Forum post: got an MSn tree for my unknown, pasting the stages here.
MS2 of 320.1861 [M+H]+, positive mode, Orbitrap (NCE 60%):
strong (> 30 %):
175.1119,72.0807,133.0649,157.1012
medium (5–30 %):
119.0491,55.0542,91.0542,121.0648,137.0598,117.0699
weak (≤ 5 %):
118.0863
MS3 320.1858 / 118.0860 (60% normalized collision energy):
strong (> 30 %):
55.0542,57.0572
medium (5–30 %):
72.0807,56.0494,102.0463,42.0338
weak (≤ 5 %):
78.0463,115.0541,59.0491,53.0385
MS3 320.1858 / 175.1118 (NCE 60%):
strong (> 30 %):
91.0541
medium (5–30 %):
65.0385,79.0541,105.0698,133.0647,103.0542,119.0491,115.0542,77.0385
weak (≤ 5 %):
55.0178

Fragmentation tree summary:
C18H26NO4+, minus C13H14O2 gives C5H12NO2+
C18H26NO4+, minus C6H11NO3 gives C12H15O+
formula: C18H25NO4
smiles: CC(C)C(NC(=O)Cc1ccc2c(c1)CCC(C)(C)O2)C(=O)O
